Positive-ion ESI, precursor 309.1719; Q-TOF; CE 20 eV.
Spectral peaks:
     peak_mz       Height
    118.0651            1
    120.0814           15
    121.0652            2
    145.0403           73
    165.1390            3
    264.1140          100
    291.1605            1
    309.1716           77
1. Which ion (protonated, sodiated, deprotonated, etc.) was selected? [M+H]+
2. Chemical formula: C18H20N4O
3. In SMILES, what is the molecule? CN(C)CCc1ccc(NC(=O)c2cccc3cn[nH]c23)cc1
